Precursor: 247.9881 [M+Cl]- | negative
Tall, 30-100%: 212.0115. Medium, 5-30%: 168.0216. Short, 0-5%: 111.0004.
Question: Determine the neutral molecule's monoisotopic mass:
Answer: 213.0193
Question: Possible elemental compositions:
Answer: C7H4FN3O4 (+0.5 ppm), C8H8NO4P (-1.9 ppm), C9H8ClNO3 (-2.7 ppm); 6 CHNOPSFCl formulas within 5 ppm
Question: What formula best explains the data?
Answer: C9H8ClNO3
Question: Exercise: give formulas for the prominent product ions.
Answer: 212.0115 C9H7ClNO3-; 168.0216 C8H7ClNO-
Question: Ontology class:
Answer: Carboxylic acids and derivatives
Question: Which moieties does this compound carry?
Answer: carboxylic acid; amide; benzene ring; aryl chloride
Question: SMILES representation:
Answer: C(=O)(O)CNC(=O)c1ccc(Cl)cc1
Question: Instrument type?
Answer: Orbitrap ID-X
Question: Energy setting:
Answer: stepped or merged NCE 15/20/60
